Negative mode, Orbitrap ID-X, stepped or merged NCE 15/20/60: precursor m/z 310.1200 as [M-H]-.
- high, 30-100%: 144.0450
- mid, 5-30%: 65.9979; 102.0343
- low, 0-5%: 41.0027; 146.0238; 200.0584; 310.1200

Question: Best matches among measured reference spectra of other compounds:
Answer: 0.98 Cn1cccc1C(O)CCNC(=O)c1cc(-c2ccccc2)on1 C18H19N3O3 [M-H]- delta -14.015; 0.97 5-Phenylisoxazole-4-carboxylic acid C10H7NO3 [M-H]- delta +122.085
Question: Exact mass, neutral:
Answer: 311.1270
Question: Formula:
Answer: C17H17N3O3
Question: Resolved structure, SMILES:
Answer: Cc1onc(C)c1CC(=O)NCc1cc(-c2ccccc2)on1
